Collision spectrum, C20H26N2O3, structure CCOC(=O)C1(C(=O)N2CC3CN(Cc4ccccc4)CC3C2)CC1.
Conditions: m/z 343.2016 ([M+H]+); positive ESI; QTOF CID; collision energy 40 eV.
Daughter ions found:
# & mz & relative abundance & Annotation \\
1 & 205.098 & 3 & C11H13N2O2+ \\
2 & 141.055 & 6 & C7H9O3+ \\
3 & 113.023 & 6 & C5H5O3+ \\
4 & 97.029 & 3 & C5H5O2+ \\
5 & 91.055 & 100 & C7H7+ \\
Ion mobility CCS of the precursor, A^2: 184.6
